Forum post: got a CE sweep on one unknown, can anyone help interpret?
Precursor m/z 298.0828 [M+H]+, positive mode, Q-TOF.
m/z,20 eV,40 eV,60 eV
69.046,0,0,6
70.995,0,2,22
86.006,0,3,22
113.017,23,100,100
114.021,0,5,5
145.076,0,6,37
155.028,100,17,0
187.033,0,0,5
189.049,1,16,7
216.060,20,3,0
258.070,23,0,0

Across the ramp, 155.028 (C6H7N2OS+) is the base peak at the low end and 113.017 (C4H5N2S+) at the high end.
FRAGMENTS	258.070 C13H12N3OS+; 189.049 C10H9N2S+; 155.028 C6H7N2OS+; 113.017 C4H5N2S+; 86.006 C3H4NS+
FORMULA	C13H13F2N3OS
SMILES	CC(=O)Nc1nc(CNc2cccc(C(F)F)c2)cs1
